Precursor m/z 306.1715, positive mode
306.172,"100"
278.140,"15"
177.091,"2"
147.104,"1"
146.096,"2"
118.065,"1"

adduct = [M+H]+
candidate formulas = C18H19N5 (+0.6 ppm), C15H28FNS2 (-1.6 ppm), C10H23N7O2S (+2.7 ppm); 8 CHNOPSFCl formulas within 5 ppm
formula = C18H19N5
fragments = 278.140 C16H16N5+
smiles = c1cc(NCc2ccc(C3CCC3)nc2)cc(-c2ncn[nH]2)c1
instrument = Orbitrap ID-X
collision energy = 20% (normalized)
